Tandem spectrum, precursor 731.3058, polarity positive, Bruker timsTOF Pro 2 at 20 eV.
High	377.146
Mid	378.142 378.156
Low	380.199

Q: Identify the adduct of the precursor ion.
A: [2M+Na]+
Q: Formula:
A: C20H22N2O4
